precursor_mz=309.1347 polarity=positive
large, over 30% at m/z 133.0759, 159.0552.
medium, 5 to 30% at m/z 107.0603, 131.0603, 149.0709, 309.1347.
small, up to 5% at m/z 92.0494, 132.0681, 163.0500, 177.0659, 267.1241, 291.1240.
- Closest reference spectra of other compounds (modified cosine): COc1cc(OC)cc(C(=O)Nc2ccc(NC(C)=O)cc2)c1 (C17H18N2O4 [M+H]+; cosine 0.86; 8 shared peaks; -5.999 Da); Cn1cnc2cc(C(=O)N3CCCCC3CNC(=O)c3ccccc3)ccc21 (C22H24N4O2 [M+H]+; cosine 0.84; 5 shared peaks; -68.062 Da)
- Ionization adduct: [M+H]+
- Monoisotopic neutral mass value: 308.1273
- Anyone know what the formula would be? C17H16N4O2
- Structure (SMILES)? CC(=O)Nc1ccc(NC(=O)c2cccc3ncn(C)c23)cc1
- Which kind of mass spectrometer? Orbitrap ID-X
- Collision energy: 45% (normalized)
